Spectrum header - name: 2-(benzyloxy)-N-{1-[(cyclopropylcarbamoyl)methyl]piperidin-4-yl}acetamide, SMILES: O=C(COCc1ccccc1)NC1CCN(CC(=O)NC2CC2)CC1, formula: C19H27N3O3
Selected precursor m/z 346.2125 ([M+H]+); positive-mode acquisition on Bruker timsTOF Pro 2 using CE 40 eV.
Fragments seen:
261.1601 34 C15H21N2O2+
218.1179 74 C13H16NO2+
179.1182 98 C10H15N2O+
160.1124 42 C11H14N+
143.0861 67
96.0812 74 C6H10N+
94.0656 60 C6H8N+
91.0547 999 C7H7+
Collision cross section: 190.1
